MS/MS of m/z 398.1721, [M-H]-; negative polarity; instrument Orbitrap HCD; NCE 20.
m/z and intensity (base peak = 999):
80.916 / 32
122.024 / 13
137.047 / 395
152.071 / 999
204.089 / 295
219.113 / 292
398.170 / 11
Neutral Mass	399.1794
Precursor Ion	C21H24N3O5-
Fragments	219.113 C12H15N2O2-
Formula	C21H25N3O5
Rdbe	11
Groups	lactam; methoxy; urea; benzene ring
Smiles	COc1cccc(NC(=O)Nc2ccc3c(c2)N(C)C(=O)C(C)(C)CO3)c1OC
